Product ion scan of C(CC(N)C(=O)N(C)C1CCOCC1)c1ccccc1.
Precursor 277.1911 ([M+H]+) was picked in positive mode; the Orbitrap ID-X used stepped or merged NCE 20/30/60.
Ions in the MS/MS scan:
below 5%: 67.054, 44.049, 57.070, 85.064
5-30%: 117.070, 277.192
above 30% of base peak: 91.054, 134.096, 116.107
